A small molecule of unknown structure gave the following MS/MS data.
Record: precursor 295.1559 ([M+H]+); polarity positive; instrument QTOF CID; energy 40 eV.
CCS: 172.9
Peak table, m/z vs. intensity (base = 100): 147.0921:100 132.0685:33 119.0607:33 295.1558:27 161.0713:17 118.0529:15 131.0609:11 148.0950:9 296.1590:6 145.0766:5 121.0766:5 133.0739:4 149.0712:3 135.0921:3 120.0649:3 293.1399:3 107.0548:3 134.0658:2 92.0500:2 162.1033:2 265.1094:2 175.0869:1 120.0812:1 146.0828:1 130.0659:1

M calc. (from [M+H]+): 295.1559 - 1.0073 = 294.1486 Da
22 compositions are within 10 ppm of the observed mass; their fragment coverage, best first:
C17H18N4O +1.9 ppm, 89%
C14H19FN4O2 -2.0 ppm, 89%
C14H22N4OS -9.5 ppm, 88%
C15H23N2O2P -3.7 ppm, 87%
C16H23ClN2O -4.3 ppm, 87%
Parsimony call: C17H18N4O (+1.9 ppm, RDBE 11) beats C14H19FN4O2, which covers the fragments equally but needs more heteroatom kinds.
Major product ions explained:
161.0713 C9H9N2O+, loss of C8H10N2
149.0712 C8H9N2O+, loss of C9H10N2
147.0921 C9H11N2+, loss of C8H8N2O
145.0766 C9H9N2+, loss of C8H10N2O
132.0685 C8H8N2+, loss of C9H11N2O
131.0609 C8H7N2+, loss of C9H12N2O
121.0766 C7H9N2+, loss of C10H10N2O
119.0607 C7H7N2+, loss of C10H12N2O
118.0529 C7H6N2+, loss of C10H13N2O
These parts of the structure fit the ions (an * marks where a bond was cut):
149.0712 *N(*)c1nc2cc(C)ccc2o1
147.0921 *CCC(CC*)c1ncccn1
145.0766 *CCC(CC*)c1ncccn1
What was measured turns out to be Cc1ccc2oc(N3CCC(c4ncccn4)CC3)nc2c1, i.e. C17H18N4O.
